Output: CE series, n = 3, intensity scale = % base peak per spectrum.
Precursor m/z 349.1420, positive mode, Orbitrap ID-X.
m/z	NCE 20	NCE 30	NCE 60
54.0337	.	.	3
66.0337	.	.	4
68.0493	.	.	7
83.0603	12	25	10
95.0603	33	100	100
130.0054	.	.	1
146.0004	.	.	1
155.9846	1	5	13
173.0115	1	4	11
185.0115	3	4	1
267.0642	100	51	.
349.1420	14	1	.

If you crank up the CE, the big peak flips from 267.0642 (C11H12ClN4O2+) to 95.0603 (C5H7N2+).
{"adduct": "[M+H]+", "formula": "C17H21ClN4O2", "smiles": "Cc1[nH]ncc1CNC(=O)c1cnc(OC2CCCCC2)c(Cl)c1"}
